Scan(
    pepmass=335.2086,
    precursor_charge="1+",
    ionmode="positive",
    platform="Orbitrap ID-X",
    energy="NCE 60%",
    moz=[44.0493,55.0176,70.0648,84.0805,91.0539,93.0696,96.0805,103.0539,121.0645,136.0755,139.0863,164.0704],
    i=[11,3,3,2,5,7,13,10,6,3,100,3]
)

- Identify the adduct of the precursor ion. [M+H]+
- Formula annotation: C17H26N4O3
- Give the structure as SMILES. C1CC(c2ccco2)CN1C(=O)NC1CCN(CC(=O)NC)CC1
